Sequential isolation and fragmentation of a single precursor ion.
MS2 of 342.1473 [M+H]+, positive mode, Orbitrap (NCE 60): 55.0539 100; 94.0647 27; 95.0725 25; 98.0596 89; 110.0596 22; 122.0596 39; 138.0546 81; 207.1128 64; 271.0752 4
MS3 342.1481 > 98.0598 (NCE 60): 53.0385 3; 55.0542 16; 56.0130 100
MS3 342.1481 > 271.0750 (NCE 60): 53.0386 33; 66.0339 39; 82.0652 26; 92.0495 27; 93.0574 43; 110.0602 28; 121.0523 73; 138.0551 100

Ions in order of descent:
C15H24N3O4S+ -(C10H16N2O3S)-> C5H8NO+
C15H24N3O4S+ -(C4H9N)-> C11H15N2O4S+
1. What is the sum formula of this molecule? C15H23N3O4S
2. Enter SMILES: Cc1c(S(=O)(=O)N2CCOCC2)cc(C(=O)N2CCCC2)n1C
3. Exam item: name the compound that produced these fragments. 4-{[1,2-DIMETHYL-5-(PYRROLIDINE-1-CARBONYL)-1H-PYRROL-3-YL]SULFONYL}MORPHOLINE
